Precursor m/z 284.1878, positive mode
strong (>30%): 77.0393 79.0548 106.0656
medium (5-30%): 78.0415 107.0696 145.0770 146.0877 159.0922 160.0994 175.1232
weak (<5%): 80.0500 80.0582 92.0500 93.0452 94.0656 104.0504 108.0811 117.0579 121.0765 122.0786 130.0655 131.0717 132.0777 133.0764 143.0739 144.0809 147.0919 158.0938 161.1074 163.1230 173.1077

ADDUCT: [M+H]+
NEUTRAL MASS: 283.1797
FORMULA: C16H21N5
SMILES: Cc1ccnc(NCc2ccc(C)nc2N2CCCC2)n1
INSTRUMENT: Bruker timsTOF Pro 2
COLLISION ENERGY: 60 eV
CCS: 171.3
